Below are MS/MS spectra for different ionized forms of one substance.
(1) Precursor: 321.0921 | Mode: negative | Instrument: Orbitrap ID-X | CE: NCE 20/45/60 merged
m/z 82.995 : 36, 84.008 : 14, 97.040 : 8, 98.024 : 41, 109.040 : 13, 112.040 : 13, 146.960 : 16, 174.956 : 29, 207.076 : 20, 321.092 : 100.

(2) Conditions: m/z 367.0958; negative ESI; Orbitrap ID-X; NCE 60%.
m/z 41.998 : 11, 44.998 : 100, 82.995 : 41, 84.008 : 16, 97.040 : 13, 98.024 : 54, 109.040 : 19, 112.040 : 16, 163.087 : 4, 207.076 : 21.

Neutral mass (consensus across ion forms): 322.0994 from 321.0921 as [M-H]-, 322.0976 from 367.0958 as [M+HCOO]-
Question: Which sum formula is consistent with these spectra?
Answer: C15H18N2O4S
Question: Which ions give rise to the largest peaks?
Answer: from the [M-H]- precursor, 207.076 C10H11N2O3-, 109.040 C5H5N2O-, 98.024 C4H4NO2-, 84.008 C3H2NO2-, 82.995 C4H3S-
Question: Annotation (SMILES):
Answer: O=C1CCC(=O)N1CC(=O)NC1(c2cccs2)CCOCC1
